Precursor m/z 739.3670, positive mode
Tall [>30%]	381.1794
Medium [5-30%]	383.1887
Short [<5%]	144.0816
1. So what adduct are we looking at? [2M+Na]+
2. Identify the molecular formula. C20H26N2O4
3. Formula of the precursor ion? C40H52N4NaO8+
4. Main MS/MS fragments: 381.1794 C20H26N2NaO4+
5. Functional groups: amide; benzene ring; morpholine; pyrrolidine
6. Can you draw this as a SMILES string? C1COCCC12CN(C(=O)C1CCCN1C(=O)c1ccccc1)CCO2
7. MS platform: Bruker timsTOF Pro 2
8. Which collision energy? 20 eV
9. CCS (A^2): 262.4
